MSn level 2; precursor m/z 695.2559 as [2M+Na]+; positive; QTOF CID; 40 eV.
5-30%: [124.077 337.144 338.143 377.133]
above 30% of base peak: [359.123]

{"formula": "C17H16N6O2", "fragments": "359.123 C17H16N6NaO2+, 124.077 C7H10NO+", "groups": "benzene ring, pyrimidine", "smiles": "CC(C)c1cnc(Cn2cnc3c(nnn3-c3ccccc3)c2=O)o1"}
